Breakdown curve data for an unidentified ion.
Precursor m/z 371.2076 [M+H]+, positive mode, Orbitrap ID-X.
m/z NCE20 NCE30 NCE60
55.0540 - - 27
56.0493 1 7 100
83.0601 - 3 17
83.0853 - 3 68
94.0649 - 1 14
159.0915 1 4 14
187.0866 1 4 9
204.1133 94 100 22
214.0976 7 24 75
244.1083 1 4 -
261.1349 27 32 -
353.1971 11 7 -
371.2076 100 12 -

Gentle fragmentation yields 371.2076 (C20H27N4O3+) as the main ion, while stronger fragmentation makes 56.0493 (C3H6N+) the main ion.
{"formula": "C20H26N4O3", "smiles": "Cc1c(NC(=O)CNC(=O)C2CCCCC2)c(=O)n(-c2ccccc2)n1C"}
